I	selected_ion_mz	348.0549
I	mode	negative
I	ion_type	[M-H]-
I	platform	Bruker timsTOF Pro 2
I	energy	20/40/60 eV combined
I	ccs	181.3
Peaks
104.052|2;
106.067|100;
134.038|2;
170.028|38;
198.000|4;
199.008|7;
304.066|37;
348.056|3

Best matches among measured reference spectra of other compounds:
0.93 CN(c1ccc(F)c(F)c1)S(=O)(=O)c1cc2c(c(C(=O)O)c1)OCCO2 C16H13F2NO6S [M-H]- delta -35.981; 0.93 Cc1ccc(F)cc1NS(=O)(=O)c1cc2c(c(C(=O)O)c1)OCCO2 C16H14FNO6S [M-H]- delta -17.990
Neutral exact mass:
349.0620
Formula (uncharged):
C16H15NO6S
Annotated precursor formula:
C16H14NO6S-
Assign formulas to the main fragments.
304.066 C15H14NO4S-, 170.028 C7H8NO2S-, 106.067 C7H8N-
Please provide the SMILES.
Cc1ccc(NS(=O)(=O)c2cc3c(c(C(=O)O)c2)OCCO3)cc1
